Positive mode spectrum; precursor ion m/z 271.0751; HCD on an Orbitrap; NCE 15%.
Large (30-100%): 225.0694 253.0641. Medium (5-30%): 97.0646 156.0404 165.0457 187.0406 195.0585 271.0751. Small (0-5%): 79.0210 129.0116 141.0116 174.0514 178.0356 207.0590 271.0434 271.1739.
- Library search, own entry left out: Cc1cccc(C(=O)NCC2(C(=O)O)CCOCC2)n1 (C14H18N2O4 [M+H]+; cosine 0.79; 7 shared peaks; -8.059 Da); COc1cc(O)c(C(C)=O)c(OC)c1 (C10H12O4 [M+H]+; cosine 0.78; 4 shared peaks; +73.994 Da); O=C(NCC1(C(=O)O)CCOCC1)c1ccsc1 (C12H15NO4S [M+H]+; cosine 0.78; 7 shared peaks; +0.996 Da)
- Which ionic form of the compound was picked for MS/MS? [M+H]+
- Based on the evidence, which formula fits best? C11H14N2O4S
- Ion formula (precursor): C11H15N2O4S+
- Substructure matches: carboxylic acid; amide; thiazole
- Putative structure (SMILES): O=C(NCC1(C(=O)O)CCOCC1)c1cscn1
